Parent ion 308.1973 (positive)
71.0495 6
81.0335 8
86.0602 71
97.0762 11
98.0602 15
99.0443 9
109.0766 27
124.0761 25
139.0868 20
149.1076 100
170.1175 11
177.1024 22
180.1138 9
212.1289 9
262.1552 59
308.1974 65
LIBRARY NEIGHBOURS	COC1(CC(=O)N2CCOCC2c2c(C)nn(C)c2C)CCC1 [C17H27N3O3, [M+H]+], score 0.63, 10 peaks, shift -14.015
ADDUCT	[M+H]+
FORMULA	C16H25N3O3
FRAGMENTS	262.1552 C14H20N3O2+; 149.1076 C9H13N2+; 86.0602 C4H8NO+
NEUTRAL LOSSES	C2H6O (ethanol) to 262.1552
SMILES	CCOC1CC(C(=O)N2CCOCC2c2c(C)n[nH]c2C)C1
INSTRUMENT	Bruker timsTOF Pro 2
COLLISION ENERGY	20/40/60 eV combined
CCS	182.2
